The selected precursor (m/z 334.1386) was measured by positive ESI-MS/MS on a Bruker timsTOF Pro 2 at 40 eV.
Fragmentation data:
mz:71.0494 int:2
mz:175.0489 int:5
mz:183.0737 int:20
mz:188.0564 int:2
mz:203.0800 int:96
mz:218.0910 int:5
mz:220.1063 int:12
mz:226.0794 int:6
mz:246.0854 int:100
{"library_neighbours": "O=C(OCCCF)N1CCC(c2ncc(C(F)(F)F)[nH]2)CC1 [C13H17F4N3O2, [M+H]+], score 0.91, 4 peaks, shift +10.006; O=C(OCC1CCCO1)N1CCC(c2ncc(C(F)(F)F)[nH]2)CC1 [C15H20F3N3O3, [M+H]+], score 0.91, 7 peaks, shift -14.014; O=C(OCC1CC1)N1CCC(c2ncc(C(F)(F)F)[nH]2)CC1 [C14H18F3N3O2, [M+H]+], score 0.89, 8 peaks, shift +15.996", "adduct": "[M+H]+", "neutral_mass": "333.1300", "formula": "C14H18F3N3O3", "fragments": "246.0854 C10H11F3N3O+, 220.1063 C9H13F3N3+, 203.0800 C9H10F3N2+", "groups": "carbamate, piperidine, imidazole, trifluoromethyl", "smiles": "O=C(OC1CCOC1)N1CCC(c2ncc(C(F)(F)F)[nH]2)CC1", "name": "oxolan-3-yl 4-[5-(trifluoromethyl)-1H-imidazol-2-yl]piperidine-1-carboxylate"}
